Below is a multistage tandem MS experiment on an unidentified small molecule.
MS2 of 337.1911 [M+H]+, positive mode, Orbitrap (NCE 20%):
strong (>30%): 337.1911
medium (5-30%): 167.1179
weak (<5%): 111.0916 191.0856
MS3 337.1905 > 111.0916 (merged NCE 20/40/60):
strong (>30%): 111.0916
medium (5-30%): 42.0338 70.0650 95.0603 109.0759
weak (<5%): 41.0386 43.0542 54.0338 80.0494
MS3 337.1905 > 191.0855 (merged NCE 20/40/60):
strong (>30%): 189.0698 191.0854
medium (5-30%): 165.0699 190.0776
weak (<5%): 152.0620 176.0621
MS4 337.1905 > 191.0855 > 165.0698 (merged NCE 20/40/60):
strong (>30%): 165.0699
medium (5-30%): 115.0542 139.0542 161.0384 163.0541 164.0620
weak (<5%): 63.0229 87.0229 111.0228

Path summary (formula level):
C21H25N2O2+ -(C15H14O2)-> C6H11N2+
C21H25N2O2+ -(C6H14N2O2)-> C15H11+ -(C2H2)-> C13H9+
1. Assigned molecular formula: C21H24N2O2
2. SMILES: Cc1nn(CC(O)COc2ccc(-c3ccccc3)cc2)c(C)c1C
